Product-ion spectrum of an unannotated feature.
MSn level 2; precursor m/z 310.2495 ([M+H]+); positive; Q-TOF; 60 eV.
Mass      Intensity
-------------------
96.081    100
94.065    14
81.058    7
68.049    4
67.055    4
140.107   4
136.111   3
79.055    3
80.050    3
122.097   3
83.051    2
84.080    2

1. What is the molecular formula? C17H31N3O2
2. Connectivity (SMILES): CN1CCC(CC(=O)NC2CCCC2N2CCC(O)C2)CC1
